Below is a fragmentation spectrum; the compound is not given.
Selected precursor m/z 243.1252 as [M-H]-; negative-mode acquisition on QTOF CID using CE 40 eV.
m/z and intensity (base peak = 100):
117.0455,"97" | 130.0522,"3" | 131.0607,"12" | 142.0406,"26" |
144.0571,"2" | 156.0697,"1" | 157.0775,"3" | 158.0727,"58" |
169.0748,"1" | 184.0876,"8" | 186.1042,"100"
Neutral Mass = 244.1324
Fragments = 186.1042 C11H12N3-, 158.0727 C9H8N3-, 117.0455 C7H5N2-
Formula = C13H16N4O
Rdbe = 8
Groups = urea, benzene ring, pyrrolidine, imidazole
Smiles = CNC(=O)N1CCCC1c1nc2ccccc2[nH]1
